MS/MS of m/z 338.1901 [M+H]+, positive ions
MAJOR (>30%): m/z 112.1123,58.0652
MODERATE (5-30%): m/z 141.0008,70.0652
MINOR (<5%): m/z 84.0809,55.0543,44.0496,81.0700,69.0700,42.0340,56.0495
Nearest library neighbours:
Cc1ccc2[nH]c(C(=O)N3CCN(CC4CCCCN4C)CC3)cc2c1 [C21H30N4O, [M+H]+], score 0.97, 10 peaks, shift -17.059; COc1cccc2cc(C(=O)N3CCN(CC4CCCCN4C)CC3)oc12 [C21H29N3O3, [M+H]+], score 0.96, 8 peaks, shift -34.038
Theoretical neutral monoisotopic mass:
337.1824
Elemental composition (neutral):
C17H27N3O2S
Diagnostic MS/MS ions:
84.0809 = tetrahydropyridinium (piperidine type)
Structure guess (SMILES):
COc1ccsc1C(=O)N1CCN(CC2CCCCN2C)CC1
MS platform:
Orbitrap ID-X
Collision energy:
NCE 60%
